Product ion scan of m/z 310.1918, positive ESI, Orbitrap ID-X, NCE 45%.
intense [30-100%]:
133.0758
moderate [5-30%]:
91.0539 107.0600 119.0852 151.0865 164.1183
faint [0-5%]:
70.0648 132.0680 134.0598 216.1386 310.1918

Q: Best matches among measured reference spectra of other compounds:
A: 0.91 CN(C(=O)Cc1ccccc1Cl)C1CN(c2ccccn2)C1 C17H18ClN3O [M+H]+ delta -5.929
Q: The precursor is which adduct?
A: [M+H]+
Q: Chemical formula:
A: C19H23N3O
Q: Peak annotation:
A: 151.0865 C8H11N2O+; 133.0758 C8H9N2+; 91.0539 C7H7+
Q: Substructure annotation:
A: amide, benzene ring, pyridine
Q: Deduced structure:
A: CCC(C(=O)N(C)C1CN(c2ccccn2)C1)c1ccccc1
